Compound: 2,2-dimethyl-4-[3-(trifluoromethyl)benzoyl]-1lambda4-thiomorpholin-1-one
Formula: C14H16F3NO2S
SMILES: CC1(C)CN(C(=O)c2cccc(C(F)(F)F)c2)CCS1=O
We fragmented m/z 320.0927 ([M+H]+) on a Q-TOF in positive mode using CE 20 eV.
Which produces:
m/z 77.0055   84 "C2H5OS+"; 102.0372   63 "C4H8NS+"; 130.0689   427 "C6H12NS+"; 132.0648   29; 173.0213   403 "C8H4F3O+"; 244.0948   999 "C12H13F3NO+"; 320.0930   855 "C14H17F3NO2S+"
